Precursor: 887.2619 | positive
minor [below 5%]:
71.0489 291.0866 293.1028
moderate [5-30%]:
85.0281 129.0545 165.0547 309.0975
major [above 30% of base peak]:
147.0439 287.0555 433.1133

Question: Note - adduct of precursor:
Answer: [M+H]+
Question: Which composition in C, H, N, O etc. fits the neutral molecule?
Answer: C42H46O21
Question: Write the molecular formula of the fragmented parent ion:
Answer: C42H47O21+
Question: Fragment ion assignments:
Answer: 433.1133 C21H21O10+; 165.0547 C9H9O3+; 147.0439 C9H7O2+; 129.0545 C6H9O3+; 85.0281 C4H5O2+
Question: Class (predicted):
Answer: Flavonoids / Flavonoid glycosides
Question: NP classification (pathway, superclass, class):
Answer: Shikimates and Phenylpropanoids > Flavonoids > Flavonols
Question: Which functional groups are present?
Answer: ester, phenol, alcohol, glycoside, benzene ring
Question: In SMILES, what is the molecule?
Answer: CC1OC(OCC2OC(Oc3c(-c4ccc(O)cc4)oc4cc(OC5OC(C)C(O)C(O)C5O)cc(O)c4c3=O)C(O)C(O)C2OC(=O)C=Cc2ccc(O)cc2)C(O)C(O)C1O
Question: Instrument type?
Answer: Orbitrap ID-X
Question: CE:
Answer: 20% (normalized)
